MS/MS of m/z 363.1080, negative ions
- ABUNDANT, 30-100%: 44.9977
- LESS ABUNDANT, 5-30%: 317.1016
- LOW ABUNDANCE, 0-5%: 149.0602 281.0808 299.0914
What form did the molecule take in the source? [M+HCOO]-
Which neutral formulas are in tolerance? C15H20F2O3S (-1.0 ppm), C11H19N4O5P (+1.5 ppm), C17H18O6 (-1.7 ppm), C9H21F2N4O2PS (+2.2 ppm), C14H10N10 (+2.5 ppm); 30 CHNOPSFCl formulas within 5 ppm
Which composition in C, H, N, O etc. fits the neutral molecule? C17H18O6
Fragment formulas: 317.1016 C17H17O6-, 299.0914 C17H15O5-, 281.0808 C17H13O4-
From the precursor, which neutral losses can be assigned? CH2O2 (formic acid from the adduct) to 317.1016
Identified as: Agarotetrol
Suggested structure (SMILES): O=c1cc(CCc2ccccc2)oc2c1C(O)C(O)C(O)C2O
Most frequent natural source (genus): Aquilaria
Instrument: Orbitrap ID-X
Collision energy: 20% (normalized)
